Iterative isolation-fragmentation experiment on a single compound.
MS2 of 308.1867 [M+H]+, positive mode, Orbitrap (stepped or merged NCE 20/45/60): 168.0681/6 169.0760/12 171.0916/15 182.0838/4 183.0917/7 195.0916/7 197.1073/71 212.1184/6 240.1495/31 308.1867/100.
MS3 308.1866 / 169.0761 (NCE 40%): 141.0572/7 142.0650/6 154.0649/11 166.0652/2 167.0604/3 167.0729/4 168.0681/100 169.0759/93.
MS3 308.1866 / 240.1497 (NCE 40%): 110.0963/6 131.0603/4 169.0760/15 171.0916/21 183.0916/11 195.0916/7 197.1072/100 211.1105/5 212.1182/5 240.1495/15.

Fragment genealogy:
C18H22N5+, minus C7H13N3 gives C11H9N2+
C18H22N5+, minus C3H4N2 gives C15H18N3+
- Chemical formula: C18H21N5
- Connectivity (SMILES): c1cnc2nc(C3CCN(CCn4cccn4)CC3)ccc2c1
